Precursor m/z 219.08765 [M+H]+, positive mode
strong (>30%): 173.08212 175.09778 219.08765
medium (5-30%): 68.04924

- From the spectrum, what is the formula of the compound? C10H10N4O2
- Determine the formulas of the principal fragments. 175.09778 C9H11N4+, 173.08212 C9H9N4+
- Parent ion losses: CO2 (carbon dioxide) to 175.09778, CH2O2 (formic acid (or H2O + CO)) to 173.08212
- In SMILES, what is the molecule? Cc1cnc(-c2ccn(C)n2)nc1C(=O)O
- Instrument: Orbitrap ID-X
- Collision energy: NCE 20%
